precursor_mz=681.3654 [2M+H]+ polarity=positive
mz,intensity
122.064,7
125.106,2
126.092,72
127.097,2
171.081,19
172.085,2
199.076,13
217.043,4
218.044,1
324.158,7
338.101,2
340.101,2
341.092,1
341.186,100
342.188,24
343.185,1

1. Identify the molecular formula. C20H24N2O3
2. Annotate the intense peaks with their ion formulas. 341.186 C20H25N2O3+; 171.081 C12H11O+; 126.092 C7H12NO+
3. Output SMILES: c1cc(CC(=O)NC2CCCC(C(N)=O)C2)c2cc(OC)ccc2c1
4. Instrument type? Bruker timsTOF Pro 2
5. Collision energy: 20/40/60 eV combined
6. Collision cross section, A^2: 259.9
